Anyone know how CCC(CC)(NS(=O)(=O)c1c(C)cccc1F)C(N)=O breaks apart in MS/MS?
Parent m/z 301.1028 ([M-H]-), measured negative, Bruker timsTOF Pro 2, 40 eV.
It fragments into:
strong (>30%): 188.0188 [C7H7FNO2S-] 109.0463 [C7H6F-]
medium (5-30%): 168.0125 [C7H6NO2S-] 124.0566 120.0449 173.0080 [C7H6FO2S-] 77.9660 [NO2S-] 89.0401 [C7H5-]
Ion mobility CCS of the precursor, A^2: 164.7
